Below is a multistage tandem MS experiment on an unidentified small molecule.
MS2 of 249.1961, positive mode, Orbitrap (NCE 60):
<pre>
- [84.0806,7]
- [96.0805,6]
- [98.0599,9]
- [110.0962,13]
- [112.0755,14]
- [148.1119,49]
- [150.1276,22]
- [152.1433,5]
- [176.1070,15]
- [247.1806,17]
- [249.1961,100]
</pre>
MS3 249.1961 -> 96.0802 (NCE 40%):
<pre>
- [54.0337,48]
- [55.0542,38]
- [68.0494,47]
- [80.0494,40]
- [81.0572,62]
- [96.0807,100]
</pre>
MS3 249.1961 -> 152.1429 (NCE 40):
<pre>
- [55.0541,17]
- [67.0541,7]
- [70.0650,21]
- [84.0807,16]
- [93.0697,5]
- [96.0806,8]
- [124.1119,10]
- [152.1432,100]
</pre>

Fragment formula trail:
C15H25N2O+ -(C9H15NO)-> C6H10N+
C15H25N2O+ -(C5H7NO)-> C10H18N+
Fragmented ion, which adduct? [M+H]+. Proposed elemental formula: C15H24N2O. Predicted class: Lupin alkaloids / Matrine alkaloids. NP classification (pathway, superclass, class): Alkaloids / Lysine alkaloids / Quinolizidine alkaloids. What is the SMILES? C1CCC2C3C(CCCN13)CN1C(=O)CCCC21.
